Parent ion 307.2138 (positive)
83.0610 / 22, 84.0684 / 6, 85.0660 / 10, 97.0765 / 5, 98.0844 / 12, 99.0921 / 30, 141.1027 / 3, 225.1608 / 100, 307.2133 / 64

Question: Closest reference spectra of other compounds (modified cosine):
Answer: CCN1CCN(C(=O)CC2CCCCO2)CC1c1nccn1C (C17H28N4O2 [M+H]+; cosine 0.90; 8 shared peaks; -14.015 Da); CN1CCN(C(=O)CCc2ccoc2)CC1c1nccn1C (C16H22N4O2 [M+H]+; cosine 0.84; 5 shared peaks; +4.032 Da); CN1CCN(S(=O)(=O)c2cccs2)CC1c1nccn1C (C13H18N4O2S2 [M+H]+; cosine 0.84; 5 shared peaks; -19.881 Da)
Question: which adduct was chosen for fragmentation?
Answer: [M+H]+
Question: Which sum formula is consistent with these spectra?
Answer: C16H26N4O2
Question: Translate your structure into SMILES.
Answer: C(=O)(CC1CCCCO1)N1CCN(C)C(c2nccn2C)C1
Question: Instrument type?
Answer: Bruker timsTOF Pro 2
Question: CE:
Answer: 20/40/60 eV combined
Question: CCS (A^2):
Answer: 166.1
